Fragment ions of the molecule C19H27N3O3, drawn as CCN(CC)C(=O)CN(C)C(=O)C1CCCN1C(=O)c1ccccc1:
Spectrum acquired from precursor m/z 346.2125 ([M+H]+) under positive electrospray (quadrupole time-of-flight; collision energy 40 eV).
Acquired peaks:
| m/z | rel. int. | ion |
|---|---|---|
| 77.0386 | 6 | C6H5+ |
| 105.0340 | 100 | C7H5O+ |
| 174.0921 | 22 | C11H12NO+ |
| 202.0873 | 3 | C12H12NO2+ |
Ion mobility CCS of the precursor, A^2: 182.8
